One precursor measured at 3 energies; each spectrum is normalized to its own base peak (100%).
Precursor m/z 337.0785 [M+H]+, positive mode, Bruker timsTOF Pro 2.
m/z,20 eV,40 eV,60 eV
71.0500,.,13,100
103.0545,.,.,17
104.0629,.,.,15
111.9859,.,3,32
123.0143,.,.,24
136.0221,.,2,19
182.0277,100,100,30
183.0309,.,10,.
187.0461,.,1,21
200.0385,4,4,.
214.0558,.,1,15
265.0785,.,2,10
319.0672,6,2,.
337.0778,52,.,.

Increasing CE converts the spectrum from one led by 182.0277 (C8H8NO2S+) to one led by 71.0500 (C4H7O+).
- Propose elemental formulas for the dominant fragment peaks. 214.0558 C12H10N2S+; 182.0277 C8H8NO2S+; 136.0221 C7H6NS+; 123.0143 C6H5NS+; 111.9859 C4H2NOS+; 104.0629 C8H8+; 103.0545 C8H7+; 71.0500 C4H7O+
- Formula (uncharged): C16H17ClN2O2S
- Predicted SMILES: Cc1cc(Cl)cc(C)c1NC(=O)c1csc(C2CCCO2)n1
- Identity: N-(4-chloro-2,6-dimethylphenyl)-2-(oxolan-2-yl)-1,3-thiazole-4-carboxamide
